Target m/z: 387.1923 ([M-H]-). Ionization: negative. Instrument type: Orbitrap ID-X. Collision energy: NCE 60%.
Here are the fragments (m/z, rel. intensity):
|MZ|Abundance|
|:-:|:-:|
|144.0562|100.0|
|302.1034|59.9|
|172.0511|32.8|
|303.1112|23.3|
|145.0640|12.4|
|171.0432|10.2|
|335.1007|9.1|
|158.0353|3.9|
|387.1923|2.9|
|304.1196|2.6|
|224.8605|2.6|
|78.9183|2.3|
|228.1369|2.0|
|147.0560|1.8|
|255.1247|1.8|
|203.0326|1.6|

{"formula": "C22H24N6O", "class": "Organoheterocyclic compounds / Benzimidazoles", "smiles": "CC1CCCN1Cc1nc2ccc(NC(=O)c3ccc4c(cnn4C)c3)cc2[nH]1"}
